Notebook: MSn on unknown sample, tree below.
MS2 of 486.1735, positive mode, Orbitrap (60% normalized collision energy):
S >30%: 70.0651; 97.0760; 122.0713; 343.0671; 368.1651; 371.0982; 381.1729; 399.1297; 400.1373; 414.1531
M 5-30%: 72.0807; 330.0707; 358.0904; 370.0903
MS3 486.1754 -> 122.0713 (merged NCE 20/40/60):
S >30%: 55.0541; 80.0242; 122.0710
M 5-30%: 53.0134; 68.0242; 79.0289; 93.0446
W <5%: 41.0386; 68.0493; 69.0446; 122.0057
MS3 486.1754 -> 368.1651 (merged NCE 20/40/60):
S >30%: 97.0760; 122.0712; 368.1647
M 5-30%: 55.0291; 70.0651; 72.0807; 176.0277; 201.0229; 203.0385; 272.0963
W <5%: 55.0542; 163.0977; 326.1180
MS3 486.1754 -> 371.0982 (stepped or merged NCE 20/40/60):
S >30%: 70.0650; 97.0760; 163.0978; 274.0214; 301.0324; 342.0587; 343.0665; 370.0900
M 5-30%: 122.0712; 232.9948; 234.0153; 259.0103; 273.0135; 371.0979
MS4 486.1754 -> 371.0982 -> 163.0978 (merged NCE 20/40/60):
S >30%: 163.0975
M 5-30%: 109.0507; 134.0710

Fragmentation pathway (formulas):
C22H28N7O2S2+ -(C4H6O2S)-> C18H22N7S+
Adduct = [M+H]+
Formula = C22H27N7O2S2
Smiles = O=C(CSc1nc2ccc(Nc3nc(N4CCCC4)nc(N4CCCC4)n3)cc2s1)OCC
